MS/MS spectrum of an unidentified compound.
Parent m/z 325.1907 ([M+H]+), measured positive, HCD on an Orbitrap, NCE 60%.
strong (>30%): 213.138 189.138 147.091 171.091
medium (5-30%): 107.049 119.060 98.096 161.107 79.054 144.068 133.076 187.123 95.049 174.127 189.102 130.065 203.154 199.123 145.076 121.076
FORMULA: C20H24N2O2
GROUPS: amide, aniline nitrogen, benzene ring, piperidine
SMILES: CC1CCN(c2ccccc2NC(=O)COc2ccccc2)CC1
NAME: N-[2-(4-methylpiperidin-1-yl)phenyl]-2-phenoxyacetamide
